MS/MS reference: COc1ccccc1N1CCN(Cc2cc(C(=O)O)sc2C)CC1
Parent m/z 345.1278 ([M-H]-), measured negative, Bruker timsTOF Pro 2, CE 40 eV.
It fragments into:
	93.033(42)
	97.012(717) "C5H5S-"
	106.066(76) "C7H8N-"
	107.038(242) "C6H5NO-"
	109.011(351) "C6H5S-"
	110.021(47) "C6H6S-"
	118.029(104) "C7H4NO-"
	118.065(124) "C8H8N-"
	120.046(41) "C7H6NO-"
	123.013(54)
	134.060(1000) "C8H8NO-"
	138.038(69) "C7H8NS-"
	146.049(55)
	148.076(221) "C9H10NO-"
	159.090(44)
	161.109(337) "C10H13N2-"
	177.102(576) "C10H13N2O-"
	191.119(288) "C11H15N2O-"
	301.140(194) "C17H21N2OS-"
CCS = 198.3
